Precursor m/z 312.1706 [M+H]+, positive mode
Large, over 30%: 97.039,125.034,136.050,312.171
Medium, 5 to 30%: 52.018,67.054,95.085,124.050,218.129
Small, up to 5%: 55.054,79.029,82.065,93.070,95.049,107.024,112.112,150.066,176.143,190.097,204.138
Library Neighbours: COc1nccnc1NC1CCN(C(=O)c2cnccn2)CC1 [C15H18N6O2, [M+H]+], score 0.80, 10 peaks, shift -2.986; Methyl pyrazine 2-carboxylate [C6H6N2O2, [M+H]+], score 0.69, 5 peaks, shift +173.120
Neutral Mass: 311.1634
Formula: C18H21N3O2
Fragments: 218.129 C12H16N3O+, 150.066 C7H8N3O+, 136.050 C6H6N3O+, 124.050 C5H6N3O+, 107.024 C5H3N2O+, 95.085 C7H11+, 67.054 C5H7+, 52.018 C3H2N+
Smiles: O=C(c1cnccn1)N1CCC(CCOc2ccccc2)CC1
Name: 2-[4-(2-PHENOXYETHYL)PIPERIDINE-1-CARBONYL]PYRAZINE
Instrument: Orbitrap ID-X
Collision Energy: stepped or merged NCE 20/30/60
